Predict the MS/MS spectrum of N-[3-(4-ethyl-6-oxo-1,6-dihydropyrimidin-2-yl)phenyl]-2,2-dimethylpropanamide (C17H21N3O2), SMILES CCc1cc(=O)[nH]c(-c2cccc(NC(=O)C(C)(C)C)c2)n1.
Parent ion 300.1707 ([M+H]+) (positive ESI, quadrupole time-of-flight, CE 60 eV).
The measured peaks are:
x = [91.0421,92.0499,98.0603,118.0523,119.0606,120.0448,187.0868,188.0942];
RelativeIntensity = [157,450,640,176,999,145,216,130];
CCS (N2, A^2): 178.6
